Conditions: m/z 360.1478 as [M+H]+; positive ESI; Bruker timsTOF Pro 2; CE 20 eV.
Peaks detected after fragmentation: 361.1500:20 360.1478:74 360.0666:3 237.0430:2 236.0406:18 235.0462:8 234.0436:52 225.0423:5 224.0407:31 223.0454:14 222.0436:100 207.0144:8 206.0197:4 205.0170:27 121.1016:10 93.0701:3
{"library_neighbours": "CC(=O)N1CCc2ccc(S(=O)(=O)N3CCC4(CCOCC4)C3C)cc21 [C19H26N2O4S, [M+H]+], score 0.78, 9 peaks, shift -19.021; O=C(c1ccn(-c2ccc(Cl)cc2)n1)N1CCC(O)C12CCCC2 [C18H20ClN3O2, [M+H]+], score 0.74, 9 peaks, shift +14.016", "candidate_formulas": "C19H22ClN3O2 (+1.3 ppm), C17H21N5O2S (-3.0 ppm), C16H26Cl2F3N (+3.0 ppm), C17H18F5N3 (-4.4 ppm), C12H16F3N9O (-6.9 ppm); 69 CHNOPSFCl formulas within 10 ppm", "formula": "C19H22ClN3O2", "fragments": "234.0436 C11H9ClN3O+; 222.0436 C10H9ClN3O+; 205.0170 C10H6ClN2O+; 121.1016 C9H13+; 93.0701 C7H9+", "smiles": "O=C(c1cn(-c2cccc(Cl)c2)cn1)N1CCC12CCC(CO)CC2"}
